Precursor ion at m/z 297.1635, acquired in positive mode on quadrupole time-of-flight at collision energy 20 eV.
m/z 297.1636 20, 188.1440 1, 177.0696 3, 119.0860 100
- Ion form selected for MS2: [M+H]+
- Composition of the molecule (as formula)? C15H24N2O2S
- Which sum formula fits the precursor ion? C15H25N2O2S+
- Main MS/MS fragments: 119.0860 C9H11+
- Assign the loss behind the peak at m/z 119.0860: C6H14N2O2S
- Notes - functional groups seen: tertiary amine; sulfonamide; benzene ring; pyrrolidine
- Top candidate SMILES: CCNS(=O)(=O)C1CCN(Cc2cccc(C)c2C)C1
- Can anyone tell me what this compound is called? 1-[(2,3-dimethylphenyl)methyl]-N-ethylpyrrolidine-3-sulfonamide
